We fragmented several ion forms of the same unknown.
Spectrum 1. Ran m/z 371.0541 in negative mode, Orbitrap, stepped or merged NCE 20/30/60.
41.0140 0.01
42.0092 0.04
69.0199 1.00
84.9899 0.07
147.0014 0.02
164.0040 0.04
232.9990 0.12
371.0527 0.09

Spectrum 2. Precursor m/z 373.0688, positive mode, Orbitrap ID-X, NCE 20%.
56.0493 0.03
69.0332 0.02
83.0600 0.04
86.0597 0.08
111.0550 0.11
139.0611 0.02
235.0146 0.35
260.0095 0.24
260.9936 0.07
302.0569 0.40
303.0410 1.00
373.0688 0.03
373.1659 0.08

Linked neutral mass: 372.0614 from 371.0541 as [M-H]-, 372.0615 from 373.0688 as [M+H]+
FORMULA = C13H11F3N6O2S
SMILES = O=C(CCCn1cnnn1)Nc1nc2ccc(OC(F)(F)F)cc2s1
